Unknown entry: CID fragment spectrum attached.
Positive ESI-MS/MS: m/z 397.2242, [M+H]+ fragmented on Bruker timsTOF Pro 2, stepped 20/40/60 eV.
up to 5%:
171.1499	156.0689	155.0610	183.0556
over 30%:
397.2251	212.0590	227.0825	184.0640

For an [M+H]+ ion, the uncharged species has mass 397.2242 - 1.0073 = 396.2169 Da.
Considering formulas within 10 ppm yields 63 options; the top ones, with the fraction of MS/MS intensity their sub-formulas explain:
C22H28N4O3 +2.0 ppm, 99%
C17H29ClN8O +4.1 ppm, 98%
C15H25FN10O2 +5.9 ppm, 64%
Fragment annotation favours C22H28N4O3, with a +2.0 ppm error and RDBE of 11.
What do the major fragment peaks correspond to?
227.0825 C13H11N2O2+, loss of C9H18N2O
212.0590 C12H8N2O2+, loss of C10H21N2O
184.0640 C11H8N2O+, loss of C11H21N2O2
171.1499 C9H19N2O+, loss of C13H10N2O2
156.0689 C10H8N2+, loss of C12H21N2O3
155.0610 C10H7N2+, loss of C12H22N2O3
Structure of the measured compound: N-(2-methoxyphenyl)-3-[4-(oxan-4-yl)piperazine-1-carbonyl]pyridin-2-amine, C22H28N4O3, N1(C2CCOCC2)CCN(C(=O)c2cccnc2Nc2ccccc2OC)CC1.
